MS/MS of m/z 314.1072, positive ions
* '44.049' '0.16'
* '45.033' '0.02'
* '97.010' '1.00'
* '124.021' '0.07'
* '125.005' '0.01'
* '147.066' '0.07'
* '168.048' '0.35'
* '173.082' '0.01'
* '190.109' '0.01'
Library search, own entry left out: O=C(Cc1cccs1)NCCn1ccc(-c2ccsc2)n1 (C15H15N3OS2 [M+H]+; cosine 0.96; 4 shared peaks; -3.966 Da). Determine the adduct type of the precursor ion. [M+H]+. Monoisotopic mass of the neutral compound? 313.0997. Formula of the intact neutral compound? C15H15N5OS. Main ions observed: 168.048 C8H10NOS+, 147.066 C7H7N4+, 124.021 C6H6NS+, 97.010 C5H5S+, 44.049 C2H6N+. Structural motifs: amide; thiophene; pyrazole. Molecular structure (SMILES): N(CCn1ccc(-c2cnccn2)n1)C(=O)Cc1ccsc1. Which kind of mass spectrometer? Orbitrap ID-X. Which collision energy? 60% (normalized).
